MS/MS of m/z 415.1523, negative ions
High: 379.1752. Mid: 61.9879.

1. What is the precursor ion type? [M+Cl]-
2. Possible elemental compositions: C18H30F2O4S (-1.0 ppm), C19H23F3N4O (+1.3 ppm), C18H34Cl2N2S (+2.4 ppm), C18H27F3O5 (+4.8 ppm); 37 CHNOPSFCl formulas within 5 ppm
3. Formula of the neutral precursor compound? C19H23F3N4O
4. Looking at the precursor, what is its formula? C19H23ClF3N4O-
5. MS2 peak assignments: 379.1752 C19H22F3N4O-
6. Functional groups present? tertiary amine, benzene ring, piperidine, pyrimidine, trifluoromethyl
7. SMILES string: FC(F)(F)c1nc(NC2CCN(CC3CCCO3)CC2)c2ccccc2n1
8. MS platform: Orbitrap ID-X
9. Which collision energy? NCE 15
